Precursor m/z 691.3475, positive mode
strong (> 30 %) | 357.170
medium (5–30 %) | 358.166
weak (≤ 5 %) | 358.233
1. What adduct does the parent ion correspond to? [2M+Na]+
2. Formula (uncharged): C20H22N4O
3. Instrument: Bruker timsTOF Pro 2
4. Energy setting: 20 eV
5. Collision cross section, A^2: 264.2
